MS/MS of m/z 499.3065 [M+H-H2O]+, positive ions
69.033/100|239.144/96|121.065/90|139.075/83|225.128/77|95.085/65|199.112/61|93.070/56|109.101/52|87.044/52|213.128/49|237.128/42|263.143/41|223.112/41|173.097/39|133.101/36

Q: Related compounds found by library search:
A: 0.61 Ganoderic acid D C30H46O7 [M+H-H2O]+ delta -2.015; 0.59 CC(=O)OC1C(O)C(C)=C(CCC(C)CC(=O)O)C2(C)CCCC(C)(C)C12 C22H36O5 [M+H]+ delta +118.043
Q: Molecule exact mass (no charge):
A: 516.3087
Q: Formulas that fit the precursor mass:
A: C22H42FN8O3P (-0.7 ppm), C30H44O7 (+2.1 ppm), C26H49ClF3O2P (-2.5 ppm), C27H48O7S (-4.4 ppm); 76 CHNOPSFCl formulas within 5 ppm
Q: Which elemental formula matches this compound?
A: C30H44O7
Q: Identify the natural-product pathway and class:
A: Terpenoids > Triterpenoids
Q: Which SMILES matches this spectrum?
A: CC(CC(=O)CC(C)C1CC(=O)C2(C)C3=C(C(=O)CC12C)C1(C)CCC(O)C(C)(C)C1CC3O)C(=O)O
Q: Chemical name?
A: Ganoderic acid B
Q: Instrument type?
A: Orbitrap ID-X
Q: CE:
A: 60% (normalized)
